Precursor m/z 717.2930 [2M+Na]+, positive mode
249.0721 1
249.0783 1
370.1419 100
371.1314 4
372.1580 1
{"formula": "C22H21NO3", "fragments": "370.1419 C22H21NNaO3+", "instrument": "Bruker timsTOF Pro 2", "collision_energy": "60 eV", "ccs": "255.3"}
